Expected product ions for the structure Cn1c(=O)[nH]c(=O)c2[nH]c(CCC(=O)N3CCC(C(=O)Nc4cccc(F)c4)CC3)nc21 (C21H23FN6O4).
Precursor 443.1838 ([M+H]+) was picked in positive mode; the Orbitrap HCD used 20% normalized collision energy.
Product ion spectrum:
<peaks>
m/z 223.1241 (I=100)
m/z 112.0755 (I=35)
m/z 221.0670 (I=23)
m/z 443.1833 (I=14)
m/z 332.1352 (I=5)
m/z 84.0806 (I=3)
m/z 304.1404 (I=2)
</peaks>
